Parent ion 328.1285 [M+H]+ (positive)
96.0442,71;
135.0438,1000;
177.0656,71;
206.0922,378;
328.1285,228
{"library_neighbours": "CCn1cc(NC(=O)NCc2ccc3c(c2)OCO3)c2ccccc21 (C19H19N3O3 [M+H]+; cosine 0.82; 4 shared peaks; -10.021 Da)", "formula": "C17H17N3O4", "fragments": "206.0922 C10H12N3O2+, 177.0656 C9H9N2O2+, 135.0438 C8H7O2+, 96.0442 C5H6NO+", "smiles": "C1(Oc2cccnc2)CN(C(=O)NCc2ccc3c(c2)OCO3)C1", "instrument": "Orbitrap ID-X", "collision_energy": "NCE 15"}
